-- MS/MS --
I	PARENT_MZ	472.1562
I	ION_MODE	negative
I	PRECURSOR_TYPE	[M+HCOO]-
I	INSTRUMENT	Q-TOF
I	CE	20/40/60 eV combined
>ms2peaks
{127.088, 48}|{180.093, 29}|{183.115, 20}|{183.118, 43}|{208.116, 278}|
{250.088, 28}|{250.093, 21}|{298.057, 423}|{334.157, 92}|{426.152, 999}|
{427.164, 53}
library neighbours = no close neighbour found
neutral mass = 427.1599
candidate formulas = C14H24ClF6N5O (+1.5 ppm), C20H19F2N7O2 (+2.7 ppm), C19H29N3O4S2 (-4.6 ppm), C17H34NO5PS2 (-8.4 ppm); 165 CHNOPSFCl formulas within 10 ppm
formula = C19H29N3O4S2
neutral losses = CH2O2 (formic acid from the adduct) to 426.152
smiles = S(=O)(=O)(Cc1csc(C2CCCCC2)n1)C(C)C(=O)N1CCN(C(C)=O)CC1
